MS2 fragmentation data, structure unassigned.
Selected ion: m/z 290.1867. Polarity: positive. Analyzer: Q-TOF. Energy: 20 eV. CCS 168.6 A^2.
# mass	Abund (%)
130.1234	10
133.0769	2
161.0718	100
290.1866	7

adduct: [M+H]+
neutral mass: 289.1790
precursor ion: C16H24N3O2+
fragments: 161.0718 C9H9N2O+, 130.1234 C7H16NO+
formula: C16H23N3O2
rdbe: 7
groups: alcohol, secondary amine, furan, pyrazole
smiles: Cc1ccc(-c2n[nH]cc2CNCC2(CO)CCCC2)o1
